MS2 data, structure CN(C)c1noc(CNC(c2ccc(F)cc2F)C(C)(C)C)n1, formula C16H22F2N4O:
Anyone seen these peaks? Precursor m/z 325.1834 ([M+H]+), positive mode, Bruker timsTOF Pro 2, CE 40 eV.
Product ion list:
+++, over 30%: [127.036 [C7H5F2+], 141.052 [C8H7F2+]]
++, 5 to 30%: [121.045]
+, up to 5%: [114.066 [C4H8N3O+], 143.093 [C5H11N4O+], 101.039]
Ion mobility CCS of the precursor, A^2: 176.1
